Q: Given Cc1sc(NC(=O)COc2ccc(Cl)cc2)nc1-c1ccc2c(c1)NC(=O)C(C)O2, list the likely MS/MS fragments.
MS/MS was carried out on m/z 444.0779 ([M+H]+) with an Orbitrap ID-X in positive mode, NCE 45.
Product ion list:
81.0331 / 2%; 141.0097 / 5% C7H6ClO+; 231.0582 / 3% C12H11N2OS+; 232.0534 / 4% C11H10N3OS+; 247.0771 / 2%; 248.0847 / 2% C12H14N3OS+; 260.0847 / 5% C13H14N3OS+; 274.0758 / 6%; 275.0718 / 100%; 276.0795 / 20% C13H14N3O2S+; 288.0798 / 46% C14H14N3O2S+; 302.0591 / 4% C14H12N3O3S+
